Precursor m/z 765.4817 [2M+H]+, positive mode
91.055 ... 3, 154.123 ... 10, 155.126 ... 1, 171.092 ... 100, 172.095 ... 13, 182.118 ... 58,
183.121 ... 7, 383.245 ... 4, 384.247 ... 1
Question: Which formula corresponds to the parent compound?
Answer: C22H30N4O2
Question: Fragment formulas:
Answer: 383.245 C22H31N4O2+, 182.118 C10H16NO2+, 171.092 C11H11N2+, 154.123 C9H16NO+
Question: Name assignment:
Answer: N-[(1-benzyl-1H-pyrazol-4-yl)methyl]-1-(2,2-dimethylpropanoyl)-N-methylpyrrolidine-2-carboxamide
Question: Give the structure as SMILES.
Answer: CN(Cc1cnn(Cc2ccccc2)c1)C(=O)C1CCCN1C(=O)C(C)(C)C
Question: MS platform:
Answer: Bruker timsTOF Pro 2
Question: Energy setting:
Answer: 40 eV
Question: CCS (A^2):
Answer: 275.4
